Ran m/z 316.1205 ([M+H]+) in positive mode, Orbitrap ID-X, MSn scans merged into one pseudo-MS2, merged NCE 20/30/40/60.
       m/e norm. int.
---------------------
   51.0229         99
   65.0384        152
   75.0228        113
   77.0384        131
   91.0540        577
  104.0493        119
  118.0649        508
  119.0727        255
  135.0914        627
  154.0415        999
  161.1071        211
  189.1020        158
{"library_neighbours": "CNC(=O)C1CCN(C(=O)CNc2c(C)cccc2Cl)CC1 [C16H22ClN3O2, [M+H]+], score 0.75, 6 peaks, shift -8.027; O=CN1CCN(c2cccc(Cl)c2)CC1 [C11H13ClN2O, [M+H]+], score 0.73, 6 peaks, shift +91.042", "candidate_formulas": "C9H22ClN5O3S (+0.1 ppm), C7H16ClF2N9O (-0.7 ppm), C17H18ClN3O (-2.0 ppm), C12H15F2N5O3 (-3.4 ppm), C18H13N5O (+3.9 ppm); 18 CHNOPSFCl formulas within 5 ppm", "formula": "C17H18ClN3O", "rdbe": "10", "groups": "amide, aniline nitrogen, benzene ring, aryl chloride", "smiles": "CC(=NNC(=O)C(C)Nc1cccc(Cl)c1)c1ccccc1"}
